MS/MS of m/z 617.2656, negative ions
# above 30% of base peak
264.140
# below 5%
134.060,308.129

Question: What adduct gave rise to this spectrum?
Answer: [2M-H]-
Question: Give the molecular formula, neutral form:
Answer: C19H19NO3
Question: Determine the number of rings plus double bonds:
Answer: 11
Question: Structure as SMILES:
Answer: CC1Cc2ccccc2CN1C(=O)c1cccc(CC(=O)O)c1
Question: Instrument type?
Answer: Bruker timsTOF Pro 2
Question: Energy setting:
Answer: 40 eV
Question: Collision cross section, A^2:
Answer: 242.2
